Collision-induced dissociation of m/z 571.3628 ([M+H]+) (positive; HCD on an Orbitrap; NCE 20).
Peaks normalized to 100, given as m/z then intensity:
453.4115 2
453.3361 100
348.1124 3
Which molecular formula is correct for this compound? C34H50O7
Elemental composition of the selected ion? C34H51O7+
Major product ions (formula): 453.3361 C30H45O3+
Common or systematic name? carbenoxolone
Write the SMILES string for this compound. CC1(C(=O)O)CCC2(C)CCC3(C)C(=CC(=O)C4C5(C)CCC(OC(=O)CCC(=O)O)C(C)(C)C5CCC43C)C2C1
